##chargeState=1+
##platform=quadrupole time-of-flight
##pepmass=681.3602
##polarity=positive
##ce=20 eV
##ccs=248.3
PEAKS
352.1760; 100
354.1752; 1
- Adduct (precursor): [2M+Na]+
- Write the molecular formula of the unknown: C17H23N5O2
- Composition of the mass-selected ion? C34H46N10NaO4+
